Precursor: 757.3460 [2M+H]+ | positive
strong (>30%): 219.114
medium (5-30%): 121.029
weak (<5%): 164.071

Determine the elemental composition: C21H22N4O3
Connectivity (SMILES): Cc1ccccc1-c1nnc(CN2CCN(C(=O)c3cccc(O)c3)CC2)o1
Which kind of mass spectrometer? Bruker timsTOF Pro 2
Energy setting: 60 eV
CCS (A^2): 272.4
